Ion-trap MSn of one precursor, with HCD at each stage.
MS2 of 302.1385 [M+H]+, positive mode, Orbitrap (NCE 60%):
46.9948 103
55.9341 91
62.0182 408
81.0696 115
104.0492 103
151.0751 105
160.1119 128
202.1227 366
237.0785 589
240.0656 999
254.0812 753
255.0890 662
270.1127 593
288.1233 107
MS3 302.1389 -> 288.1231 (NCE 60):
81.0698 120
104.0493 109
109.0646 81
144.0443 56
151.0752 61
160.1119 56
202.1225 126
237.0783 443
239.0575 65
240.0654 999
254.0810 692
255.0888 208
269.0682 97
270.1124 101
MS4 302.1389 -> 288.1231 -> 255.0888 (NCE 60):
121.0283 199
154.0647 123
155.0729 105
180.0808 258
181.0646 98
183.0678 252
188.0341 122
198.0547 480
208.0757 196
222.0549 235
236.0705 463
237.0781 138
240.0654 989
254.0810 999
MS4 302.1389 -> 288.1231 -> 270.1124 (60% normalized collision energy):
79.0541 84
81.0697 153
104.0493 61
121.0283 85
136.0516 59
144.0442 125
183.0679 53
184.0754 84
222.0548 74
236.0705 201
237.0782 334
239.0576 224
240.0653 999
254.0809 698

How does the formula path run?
C17H20NO4+ -(CH2)-> C16H18NO4+ -(CH5O)-> C15H13NO3+
C17H20NO4+ -(CH2)-> C16H18NO4+ -(H2O)-> C16H16NO3+
formula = C17H19NO4
smiles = COC(=O)c1c(O)cc(C(C)(C)C)n(-c2ccccc2)c1=O
